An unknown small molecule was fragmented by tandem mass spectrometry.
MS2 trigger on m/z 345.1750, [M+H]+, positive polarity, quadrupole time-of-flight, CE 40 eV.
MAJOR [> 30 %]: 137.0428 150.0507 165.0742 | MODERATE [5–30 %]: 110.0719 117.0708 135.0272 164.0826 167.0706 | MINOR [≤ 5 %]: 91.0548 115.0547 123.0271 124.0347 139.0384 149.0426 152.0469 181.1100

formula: C18H24N4OS
smiles: CSc1ccccc1CC(C)NC1CCN(c2cnn(C)c2)C1=O
